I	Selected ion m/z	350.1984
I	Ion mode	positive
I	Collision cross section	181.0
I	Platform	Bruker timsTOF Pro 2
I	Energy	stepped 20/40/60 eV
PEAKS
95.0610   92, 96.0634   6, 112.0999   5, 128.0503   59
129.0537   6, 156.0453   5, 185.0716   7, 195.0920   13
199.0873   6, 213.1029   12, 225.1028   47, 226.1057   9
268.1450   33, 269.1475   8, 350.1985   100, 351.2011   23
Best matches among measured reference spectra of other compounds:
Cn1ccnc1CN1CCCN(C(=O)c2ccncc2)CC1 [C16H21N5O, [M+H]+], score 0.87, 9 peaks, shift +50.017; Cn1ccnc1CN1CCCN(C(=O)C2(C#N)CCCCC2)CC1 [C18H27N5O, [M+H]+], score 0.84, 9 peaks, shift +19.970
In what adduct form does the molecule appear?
[M+H]+
What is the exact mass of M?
349.1903
Empirical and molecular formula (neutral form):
C20H23N5O
For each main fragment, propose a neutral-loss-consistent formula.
225.1028 C14H13N2O+; 128.0503 C9H6N+; 95.0610 C5H7N2+
Rings/DBs:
12
Proposed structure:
Cn1ccnc1CN1CCCN(C(=O)c2ccc3ccccc3n2)CC1
